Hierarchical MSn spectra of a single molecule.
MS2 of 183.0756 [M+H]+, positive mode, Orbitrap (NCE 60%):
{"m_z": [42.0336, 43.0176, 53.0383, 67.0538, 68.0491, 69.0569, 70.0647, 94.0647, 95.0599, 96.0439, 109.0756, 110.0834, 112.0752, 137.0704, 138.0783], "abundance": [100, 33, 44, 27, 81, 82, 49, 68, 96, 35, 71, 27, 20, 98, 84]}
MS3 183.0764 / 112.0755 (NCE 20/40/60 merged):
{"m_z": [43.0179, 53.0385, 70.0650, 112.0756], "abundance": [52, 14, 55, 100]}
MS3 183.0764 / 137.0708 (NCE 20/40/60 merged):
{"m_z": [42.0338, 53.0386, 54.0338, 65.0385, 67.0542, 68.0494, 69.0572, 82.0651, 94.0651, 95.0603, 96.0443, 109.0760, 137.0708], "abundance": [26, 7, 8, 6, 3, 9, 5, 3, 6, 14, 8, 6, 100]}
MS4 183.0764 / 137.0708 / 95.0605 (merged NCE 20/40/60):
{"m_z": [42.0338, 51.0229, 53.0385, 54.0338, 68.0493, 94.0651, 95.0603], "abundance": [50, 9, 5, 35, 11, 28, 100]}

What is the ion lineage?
C8H11N2O3+, minus CH2O2 gives C7H9N2O+, minus C2H2O gives C5H7N2+
Which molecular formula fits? C8H10N2O3
Q: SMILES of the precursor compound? Cc1[nH]c(=O)nc(C)c1CC(=O)O
